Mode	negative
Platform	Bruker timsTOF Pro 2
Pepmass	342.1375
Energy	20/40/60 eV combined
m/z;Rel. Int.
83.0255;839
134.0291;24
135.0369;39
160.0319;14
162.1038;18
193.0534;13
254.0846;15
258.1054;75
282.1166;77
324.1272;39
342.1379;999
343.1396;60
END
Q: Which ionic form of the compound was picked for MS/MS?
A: [M-H]-
Q: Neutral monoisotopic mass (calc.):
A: 343.1445
Q: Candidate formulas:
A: C17H18FN5O2 (+0.9 ppm), C13H24ClF2N3O3 (-7.7 ppm), C10H23FN5O5P (+7.8 ppm); 48 CHNOPSFCl formulas within 10 ppm
Q: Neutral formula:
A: C17H18FN5O2
Q: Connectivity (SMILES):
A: Cc1nc(C2(NC(=O)c3cc(F)cc4[nH]cnc34)CCCCC2)no1
